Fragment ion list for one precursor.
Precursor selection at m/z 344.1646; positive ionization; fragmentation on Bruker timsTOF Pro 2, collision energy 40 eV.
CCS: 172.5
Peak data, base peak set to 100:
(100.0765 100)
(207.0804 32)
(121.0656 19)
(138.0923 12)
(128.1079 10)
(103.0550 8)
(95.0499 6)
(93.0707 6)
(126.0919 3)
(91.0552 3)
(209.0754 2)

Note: [M+H]+ assumed; M = 344.1646 - 1.0073 = 343.1573 Da.
Formula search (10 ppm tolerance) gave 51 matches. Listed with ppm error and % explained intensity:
C13H19F2N7O2 +1.4 ppm, 100%
C16H21N7S -1.7 ppm, 100%
C15H25N3O4S +2.2 ppm, 100%
C18H22ClN5 +2.8 ppm, 100%
Tie-break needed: C15H25N3O4S = C16H21N7S on fragment coverage. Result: C15H25N3O4S (+2.2 ppm, RDBE 5).
Explained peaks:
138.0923 C8H12NO+, loss of C7H14N2O3S
128.1079 C7H14NO+, loss of C8H12N2O3S
121.0656 C8H9O+, loss of C7H17N3O3S
103.0550 C8H7+, loss of C7H19N3O4S
100.0765 C5H10NO+, loss of C10H16N2O3S; methylene-morpholinium
Fragment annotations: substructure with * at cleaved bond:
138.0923 *N1CCCC1c1ccco1
128.1079 *C(C)CN1CCOCC1
121.0656 *CCCC(*)c1ccco1
100.0765 *CN1CCOCC1
Result: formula C15H25N3O4S, SMILES CC(CN1CCOCC1)NS(=O)(=O)N1CCCC1c1ccco1
